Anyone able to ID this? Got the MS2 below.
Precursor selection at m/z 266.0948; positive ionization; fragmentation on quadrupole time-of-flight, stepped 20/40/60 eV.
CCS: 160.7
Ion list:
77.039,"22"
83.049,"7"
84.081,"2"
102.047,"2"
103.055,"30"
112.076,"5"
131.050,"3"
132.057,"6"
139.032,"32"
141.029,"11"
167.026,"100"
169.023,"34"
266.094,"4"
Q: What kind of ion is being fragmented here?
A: [M+H]+
Q: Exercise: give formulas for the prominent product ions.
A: 167.026 C9H8ClO+; 139.032 C8H8Cl+; 103.055 C8H7+
Q: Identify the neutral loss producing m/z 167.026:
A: C5H9NO
Q: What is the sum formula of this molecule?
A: C14H16ClNO2
Q: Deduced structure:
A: O=C(NCc1cc(Cl)cc2c1OCC2)C1CCC1
